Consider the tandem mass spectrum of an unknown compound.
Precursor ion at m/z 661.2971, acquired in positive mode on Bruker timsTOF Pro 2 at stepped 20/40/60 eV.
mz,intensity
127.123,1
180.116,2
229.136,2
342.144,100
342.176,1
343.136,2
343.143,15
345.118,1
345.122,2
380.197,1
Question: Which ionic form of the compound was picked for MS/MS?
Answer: [2M+Na]+
Question: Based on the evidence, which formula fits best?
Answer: C16H21N3O4
Question: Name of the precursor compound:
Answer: methyl (2S,4R)-4-hydroxy-1-[6-(pyrrolidin-1-yl)pyridine-3-carbonyl]pyrrolidine-2-carboxylate
Question: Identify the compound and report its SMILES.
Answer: COC(=O)C1CC(O)CN1C(=O)c1ccc(N2CCCC2)nc1
